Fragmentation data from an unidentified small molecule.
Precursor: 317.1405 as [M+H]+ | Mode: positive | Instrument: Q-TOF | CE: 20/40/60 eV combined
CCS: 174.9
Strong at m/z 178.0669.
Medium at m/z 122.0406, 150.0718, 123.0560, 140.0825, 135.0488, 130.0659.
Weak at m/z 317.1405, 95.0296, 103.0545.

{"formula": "C16H17FN4O2", "smiles": "Cc1nn(C)cc1C(=O)NC1CC(=O)N(c2ccccc2F)C1"}
